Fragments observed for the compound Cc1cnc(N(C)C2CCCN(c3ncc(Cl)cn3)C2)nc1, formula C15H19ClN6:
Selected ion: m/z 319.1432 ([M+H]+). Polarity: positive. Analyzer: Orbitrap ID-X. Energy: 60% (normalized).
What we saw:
s, over 30%:
142.016 [C5H5ClN3+]	168.032 [C7H7ClN3+]	196.063 [C9H11ClN3+]
m, 5 to 30%:
55.054 [C4H7+]	67.054 [C5H7+]	130.016 [C4H5ClN3+]	140.001 [C5H3ClN3+]
w, up to 5%:
124.087 [C6H10N3+]	131.000	148.087 [C8H10N3+]	154.016 [C6H5ClN3+]	155.037 [C7H8ClN2+]	181.040 [C8H8ClN3+]	194.048 [C9H9ClN3+]
